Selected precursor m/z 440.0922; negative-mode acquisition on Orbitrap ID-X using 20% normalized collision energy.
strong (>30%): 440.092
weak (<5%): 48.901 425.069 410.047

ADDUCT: [M-H]-
CANDIDATE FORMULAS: C21H19N3O6S (0.0 ppm), C13H20F5N3O6S (+0.4 ppm), C19H24ClF4NS2 (+4.5 ppm); 133 CHNOPSFCl formulas within 5 ppm
FORMULA: C21H19N3O6S
GROUPS: lactam; methoxy; aniline nitrogen; sulfonamide; benzene ring; pyridine
SMILES: c1cnc2c(c1)Oc1ccc(S(=O)(=O)Nc3cc(OC)ccc3OC)cc1C(=O)N2C
NAME: N-(2,5-dimethoxyphenyl)-11-methyl-10-oxo-10,11-dihydropyrido[3,2-b][1,4]benzoxazepine-8-sulfonamide
